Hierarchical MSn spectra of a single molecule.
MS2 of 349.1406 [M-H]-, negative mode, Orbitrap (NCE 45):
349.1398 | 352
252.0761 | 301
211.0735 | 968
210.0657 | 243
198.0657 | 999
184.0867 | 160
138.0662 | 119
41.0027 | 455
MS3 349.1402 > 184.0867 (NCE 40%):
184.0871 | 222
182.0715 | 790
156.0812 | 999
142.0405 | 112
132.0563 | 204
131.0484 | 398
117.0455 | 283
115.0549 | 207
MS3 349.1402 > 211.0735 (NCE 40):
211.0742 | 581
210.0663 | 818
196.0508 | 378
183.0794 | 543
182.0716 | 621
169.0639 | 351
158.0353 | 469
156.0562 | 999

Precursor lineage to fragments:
C18H17N6O2- -(C7H7N3O2)-> C11H10N3-
Formula: C18H18N6O2
Name: EiM08-38283
Smiles: Cc1nc2c3ccccc3[nH]n2c(=O)c1CCC(=O)Nc1cnn(C)c1
